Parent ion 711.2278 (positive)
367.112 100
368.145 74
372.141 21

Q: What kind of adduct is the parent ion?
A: [2M+Na]+
Q: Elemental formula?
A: C18H20N2O3S
Q: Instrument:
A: Bruker timsTOF Pro 2
Q: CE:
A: 20 eV
Q: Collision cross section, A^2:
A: 248.5
